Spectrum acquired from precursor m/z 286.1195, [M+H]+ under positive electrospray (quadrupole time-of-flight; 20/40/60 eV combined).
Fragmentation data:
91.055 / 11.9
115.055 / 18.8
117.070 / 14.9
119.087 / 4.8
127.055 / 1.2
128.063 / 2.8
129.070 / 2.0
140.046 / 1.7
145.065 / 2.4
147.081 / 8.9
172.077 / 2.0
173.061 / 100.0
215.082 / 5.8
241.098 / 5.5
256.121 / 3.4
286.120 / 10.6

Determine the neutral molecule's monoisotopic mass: 285.1113. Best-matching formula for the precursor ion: C15H16N3O3+. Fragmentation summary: 173.061 C11H9O2+, 147.081 C10H11O+, 119.087 C9H11+, 117.070 C9H9+, 115.055 C9H7+. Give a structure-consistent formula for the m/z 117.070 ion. C9H9+. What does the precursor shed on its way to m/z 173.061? C4H7N3O. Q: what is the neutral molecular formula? C15H15N3O3. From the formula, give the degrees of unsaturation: 10. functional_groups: amide, benzene ring, furan. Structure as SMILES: CCc1nonc1NC(=O)c1oc2ccc(C)cc2c1C. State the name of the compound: N-(4-ethyl-1,2,5-oxadiazol-3-yl)-3,5-dimethyl-1-benzofuran-2-carboxamide.
